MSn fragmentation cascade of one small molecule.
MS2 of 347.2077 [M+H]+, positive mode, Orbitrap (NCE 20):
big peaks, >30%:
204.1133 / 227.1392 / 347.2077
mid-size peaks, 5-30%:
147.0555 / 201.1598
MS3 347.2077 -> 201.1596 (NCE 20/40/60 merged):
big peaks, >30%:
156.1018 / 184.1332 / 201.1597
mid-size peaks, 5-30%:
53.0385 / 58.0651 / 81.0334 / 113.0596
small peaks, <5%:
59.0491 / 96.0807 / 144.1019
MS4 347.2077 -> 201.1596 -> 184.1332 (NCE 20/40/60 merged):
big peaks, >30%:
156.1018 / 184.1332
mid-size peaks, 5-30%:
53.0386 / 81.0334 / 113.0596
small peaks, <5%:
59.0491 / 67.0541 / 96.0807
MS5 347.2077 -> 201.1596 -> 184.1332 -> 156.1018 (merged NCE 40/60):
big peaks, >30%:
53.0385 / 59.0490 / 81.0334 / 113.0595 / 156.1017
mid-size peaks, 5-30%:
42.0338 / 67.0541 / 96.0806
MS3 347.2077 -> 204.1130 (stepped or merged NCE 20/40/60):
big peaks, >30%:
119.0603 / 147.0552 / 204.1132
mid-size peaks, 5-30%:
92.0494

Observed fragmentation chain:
C18H27N4O3+ -(C8H6N2O)-> C10H21N2O2+ -(H3N)-> C10H18NO2+ -(C2H4)-> C8H14NO2+
C18H27N4O3+ -(C7H13NO2)-> C11H14N3O+
From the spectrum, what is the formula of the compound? C18H26N4O3. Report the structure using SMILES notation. COC(=O)C1CCN(CCCNC(=O)c2cc3c(ccn3C)[nH]2)CC1.
